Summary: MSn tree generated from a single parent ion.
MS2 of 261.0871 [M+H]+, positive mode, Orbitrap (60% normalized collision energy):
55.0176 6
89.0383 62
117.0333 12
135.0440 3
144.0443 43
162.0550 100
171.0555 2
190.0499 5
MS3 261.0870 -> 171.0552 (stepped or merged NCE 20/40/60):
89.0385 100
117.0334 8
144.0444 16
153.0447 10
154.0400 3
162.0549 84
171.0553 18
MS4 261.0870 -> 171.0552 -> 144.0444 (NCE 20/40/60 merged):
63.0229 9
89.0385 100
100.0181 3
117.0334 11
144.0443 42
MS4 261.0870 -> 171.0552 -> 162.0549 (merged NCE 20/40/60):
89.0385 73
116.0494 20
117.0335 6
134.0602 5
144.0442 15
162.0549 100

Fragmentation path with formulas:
C13H13N2O4+ -(C3H6O3)-> C10H7N2O+ -(CHN)-> C9H6NO+
{"formula": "C13H12N2O4", "smiles": "O=C(O)CCNC(=O)c1cc2ccccc2c(=O)[nH]1"}
